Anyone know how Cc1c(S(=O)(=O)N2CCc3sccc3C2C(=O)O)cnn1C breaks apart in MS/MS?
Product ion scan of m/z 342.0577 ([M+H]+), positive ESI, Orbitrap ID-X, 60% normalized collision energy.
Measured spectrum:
- 52.0306[4]
- 56.0493[100] C3H6N+
- 95.0602[10] C5H7N2+
- 96.0680[59] C5H8N2+
- 97.0759[14] C5H9N2+
- 109.0105[3] C6H5S+
- 111.0262[15] C6H7S+
- 111.0552[19]
- 121.0105[3] C7H5S+
- 123.0664[5]
- 136.0215[6] C7H6NS+
- 137.0055[3] C7H5OS+
- 138.0372[51] C7H8NS+
- 159.0224[56] C5H7N2O2S+
- 161.0381[6] C5H9N2O2S+
- 188.0492[10] C6H10N3O2S+
